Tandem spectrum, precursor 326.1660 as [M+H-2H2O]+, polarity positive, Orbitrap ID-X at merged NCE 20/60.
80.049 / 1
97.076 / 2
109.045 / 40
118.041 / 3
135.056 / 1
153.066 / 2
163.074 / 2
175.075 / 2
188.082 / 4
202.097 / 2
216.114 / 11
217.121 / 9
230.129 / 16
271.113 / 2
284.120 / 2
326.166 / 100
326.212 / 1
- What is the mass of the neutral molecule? 361.1790
- What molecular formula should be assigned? C22H23N3O2
- Moieties: amide; lactam; nitrile; benzene ring
- Top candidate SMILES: CC(C)CCN1C(=O)CCc2cc(NC(=O)c3ccc(C#N)cc3)ccc21
